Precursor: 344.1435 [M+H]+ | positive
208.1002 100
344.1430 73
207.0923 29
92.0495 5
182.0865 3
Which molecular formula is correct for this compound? C18H21N3O2S. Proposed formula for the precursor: C18H22N3O2S+. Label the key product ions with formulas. 208.1002 C14H12N2+, 207.0923 C14H11N2+. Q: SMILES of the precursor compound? CCN(CC)S(=O)(=O)c1ccc(-c2cn3ccc(C)cc3n2)cc1. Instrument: Bruker timsTOF Pro 2. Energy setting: 20/40/60 eV combined. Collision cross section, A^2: 189.0.
